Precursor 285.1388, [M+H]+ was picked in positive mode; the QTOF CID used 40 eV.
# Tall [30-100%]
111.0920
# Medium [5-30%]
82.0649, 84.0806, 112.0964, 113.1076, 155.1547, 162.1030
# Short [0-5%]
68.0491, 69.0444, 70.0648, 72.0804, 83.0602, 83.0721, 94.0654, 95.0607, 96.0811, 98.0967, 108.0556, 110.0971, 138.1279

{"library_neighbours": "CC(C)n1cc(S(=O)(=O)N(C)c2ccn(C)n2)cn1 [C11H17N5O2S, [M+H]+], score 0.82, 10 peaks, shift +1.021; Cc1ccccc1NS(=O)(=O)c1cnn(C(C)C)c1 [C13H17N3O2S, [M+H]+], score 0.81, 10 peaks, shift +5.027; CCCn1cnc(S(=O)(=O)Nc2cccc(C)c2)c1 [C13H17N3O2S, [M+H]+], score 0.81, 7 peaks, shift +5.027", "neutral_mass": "284.1307", "formula": "C12H20N4O2S", "groups": "tertiary amine; sulfonamide; pyrrolidine; imidazole", "smiles": "CC1CC(N2CCCC2)CN1S(=O)(=O)c1ncc[nH]1", "name": "1'-(1H-imidazole-2-sulfonyl)-5'-methyl-1,3'-bipyrrolidine"}
